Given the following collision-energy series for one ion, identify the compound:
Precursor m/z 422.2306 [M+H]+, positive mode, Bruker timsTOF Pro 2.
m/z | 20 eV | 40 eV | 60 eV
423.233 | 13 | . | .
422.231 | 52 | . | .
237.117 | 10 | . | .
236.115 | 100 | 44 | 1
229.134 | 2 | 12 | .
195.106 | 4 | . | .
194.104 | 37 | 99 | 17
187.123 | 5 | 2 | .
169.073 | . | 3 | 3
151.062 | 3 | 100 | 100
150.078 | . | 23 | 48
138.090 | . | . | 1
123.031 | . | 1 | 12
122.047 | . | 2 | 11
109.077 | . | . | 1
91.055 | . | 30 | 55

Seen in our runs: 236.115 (C10H14N5O2+) tops the low-energy scan, 151.062 (C6H7N4O+) tops the high-energy scan.
fragments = 236.115 C10H14N5O2+; 229.134 C14H17N2O+; 194.104 C8H12N5O+; 151.062 C6H7N4O+; 150.078 C6H8N5+; 123.031 C4H3N4O+; 122.047 C4H4N5+; 91.055 C7H7+
formula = C22H27N7O2
smiles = Cc1nn(Cc2ccccc2)c(C)c1C1COCCN1C(=O)c1nc2n(n1)CCCN2
